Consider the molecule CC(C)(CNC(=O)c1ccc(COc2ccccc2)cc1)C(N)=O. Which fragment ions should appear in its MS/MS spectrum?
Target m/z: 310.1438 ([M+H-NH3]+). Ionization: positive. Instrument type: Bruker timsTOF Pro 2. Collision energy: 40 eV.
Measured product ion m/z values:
89.039 4
90.047 25
118.042 100
155.086 3
183.081 4
211.076 13
